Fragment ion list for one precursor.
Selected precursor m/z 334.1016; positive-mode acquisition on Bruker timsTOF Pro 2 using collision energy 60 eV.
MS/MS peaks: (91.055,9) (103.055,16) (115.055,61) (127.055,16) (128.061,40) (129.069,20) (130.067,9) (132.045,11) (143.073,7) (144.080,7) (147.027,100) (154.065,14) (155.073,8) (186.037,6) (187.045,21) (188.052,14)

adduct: [M+H]+
formula: C19H15N3OS
smiles: O=c1c2ccccc2cnn1Cc1nc(Cc2ccccc2)cs1
